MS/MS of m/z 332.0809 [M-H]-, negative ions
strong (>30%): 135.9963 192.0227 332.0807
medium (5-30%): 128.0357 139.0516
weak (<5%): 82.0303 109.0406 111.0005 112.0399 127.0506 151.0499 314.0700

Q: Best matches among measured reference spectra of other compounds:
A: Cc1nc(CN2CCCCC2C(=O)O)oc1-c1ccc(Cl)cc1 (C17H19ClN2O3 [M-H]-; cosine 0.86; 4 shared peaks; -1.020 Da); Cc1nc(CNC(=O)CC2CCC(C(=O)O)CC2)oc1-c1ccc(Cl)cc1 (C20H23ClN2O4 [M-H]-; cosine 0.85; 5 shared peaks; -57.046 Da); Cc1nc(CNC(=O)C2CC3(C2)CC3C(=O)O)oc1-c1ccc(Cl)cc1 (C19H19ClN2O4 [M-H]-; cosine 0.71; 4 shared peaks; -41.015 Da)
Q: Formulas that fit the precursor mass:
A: C16H16ClN3O3 (+0.5 ppm), C8H14F3N5O6 (-4.3 ppm), C13H23Cl2F2NS (-4.4 ppm), C9H18F2N3O6P (-5.9 ppm), C13H20ClN3O3S (-9.6 ppm); 74 CHNOPSFCl formulas within 10 ppm
Q: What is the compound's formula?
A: C16H16ClN3O3
Q: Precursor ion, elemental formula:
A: C16H15ClN3O3-
Q: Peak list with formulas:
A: 314.0700 C16H13ClN3O2-, 192.0227 C10H7ClNO-, 139.0516 C6H7N2O2-
Q: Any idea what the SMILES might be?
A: N1C(=O)CCC1C(=O)NCc1nc(C)c(-c2ccc(Cl)cc2)o1
Q: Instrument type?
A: Bruker timsTOF Pro 2
Q: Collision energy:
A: 20/40/60 eV combined
Q: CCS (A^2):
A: 184.3
